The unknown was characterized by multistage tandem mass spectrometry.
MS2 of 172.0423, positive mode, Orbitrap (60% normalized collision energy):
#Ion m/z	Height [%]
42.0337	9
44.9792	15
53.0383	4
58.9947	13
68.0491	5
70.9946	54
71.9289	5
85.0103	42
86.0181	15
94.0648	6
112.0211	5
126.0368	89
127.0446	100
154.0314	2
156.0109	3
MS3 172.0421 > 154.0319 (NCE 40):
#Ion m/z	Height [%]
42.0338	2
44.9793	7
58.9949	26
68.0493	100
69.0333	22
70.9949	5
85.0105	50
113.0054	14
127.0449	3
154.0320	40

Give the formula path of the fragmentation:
C7H10NO2S+ -(H2O)-> C7H8NOS+
Q: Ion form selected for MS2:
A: [M+H]+
Q: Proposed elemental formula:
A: C7H9NO2S
Q: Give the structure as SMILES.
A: Cc1nc(C)c(CC(=O)O)s1
